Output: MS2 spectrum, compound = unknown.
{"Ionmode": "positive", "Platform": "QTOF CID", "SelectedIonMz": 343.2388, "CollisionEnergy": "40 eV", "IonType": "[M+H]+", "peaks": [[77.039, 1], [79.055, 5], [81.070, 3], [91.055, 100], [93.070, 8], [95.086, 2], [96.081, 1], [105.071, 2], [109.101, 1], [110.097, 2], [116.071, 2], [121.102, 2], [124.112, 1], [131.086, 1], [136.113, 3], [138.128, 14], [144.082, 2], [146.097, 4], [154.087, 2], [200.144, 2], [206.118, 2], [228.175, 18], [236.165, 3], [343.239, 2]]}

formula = C21H30N2O2
smiles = CC1C(NC(=O)CC2COC2)CC2(CCC2)CN1Cc1ccccc1
name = rac-N-[(7R,8S)-6-benzyl-7-methyl-6-azaspiro[3.5]nonan-8-yl]-2-(oxetan-3-yl)acetamide
